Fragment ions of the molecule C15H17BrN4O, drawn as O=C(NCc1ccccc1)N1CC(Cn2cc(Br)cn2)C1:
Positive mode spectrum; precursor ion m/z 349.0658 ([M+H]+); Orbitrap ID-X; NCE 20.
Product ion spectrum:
LARGE (>30%): 241.992 [C8H9BrN3O+], 349.066 [C15H18BrN4O+]
MEDIUM (5-30%): 91.054 [C7H7+], 198.987 [C7H8BrN2+], 216.013 [C7H11BrN3+]
SMALL (<5%): 108.081 [C7H10N+], 203.118 [C12H15N2O+]
